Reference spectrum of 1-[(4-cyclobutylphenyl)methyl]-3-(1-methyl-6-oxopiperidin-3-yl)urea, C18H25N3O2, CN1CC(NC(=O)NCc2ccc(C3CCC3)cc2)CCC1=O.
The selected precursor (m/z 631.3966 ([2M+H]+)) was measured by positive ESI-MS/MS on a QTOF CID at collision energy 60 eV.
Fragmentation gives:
91.055 3 C7H7+
98.061 6 C5H8NO+
104.063 3 C8H8+
112.076 25 C6H10NO+
117.071 37 C9H9+
129.103 50 C6H13N2O+
145.102 100 C11H13+
155.082 3 C7H11N2O2+
285.160 4 C17H21N2O2+
316.202 14 C18H26N3O2+
CCS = 250.9
